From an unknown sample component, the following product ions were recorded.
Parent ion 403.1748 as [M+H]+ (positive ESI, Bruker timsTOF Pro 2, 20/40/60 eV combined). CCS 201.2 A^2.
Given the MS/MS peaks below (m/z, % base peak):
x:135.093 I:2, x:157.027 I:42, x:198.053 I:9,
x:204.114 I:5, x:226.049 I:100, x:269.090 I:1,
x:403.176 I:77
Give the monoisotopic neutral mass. 402.1667
What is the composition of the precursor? C21H22F3N4O+
What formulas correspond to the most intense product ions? 226.049 C11H7F3NO+; 204.114 C11H14N3O+; 198.053 C10H7F3N+
What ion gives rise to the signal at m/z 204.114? C11H14N3O+
To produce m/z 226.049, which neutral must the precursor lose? C10H15N3
Candidate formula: C21H21F3N4O
Anyone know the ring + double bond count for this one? 12
What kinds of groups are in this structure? amide, aniline nitrogen, benzene ring, pyridine, indole, piperazine, trifluoromethyl
Identify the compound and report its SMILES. Cc1ccnc(N2CCN(C(=O)c3cc4cc(C(F)(F)F)ccc4n3C)CC2)c1
What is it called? 1-methyl-2-[4-(4-methylpyridin-2-yl)piperazine-1-carbonyl]-5-(trifluoromethyl)-1H-indole
